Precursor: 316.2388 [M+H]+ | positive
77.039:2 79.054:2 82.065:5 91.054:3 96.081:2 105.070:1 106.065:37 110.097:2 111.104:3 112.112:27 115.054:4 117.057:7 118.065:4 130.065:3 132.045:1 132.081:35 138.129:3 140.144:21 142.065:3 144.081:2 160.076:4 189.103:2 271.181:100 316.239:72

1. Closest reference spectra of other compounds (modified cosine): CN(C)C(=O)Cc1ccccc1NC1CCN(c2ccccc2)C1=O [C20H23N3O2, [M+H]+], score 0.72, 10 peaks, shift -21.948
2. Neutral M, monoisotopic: 315.2311
3. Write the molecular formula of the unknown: C19H29N3O
4. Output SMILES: CN(C)CCC1CCN(C2CCc3ccccc3NC2=O)CC1
5. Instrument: Bruker timsTOF Pro 2
6. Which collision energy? stepped 20/40/60 eV
7. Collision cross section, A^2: 173.2
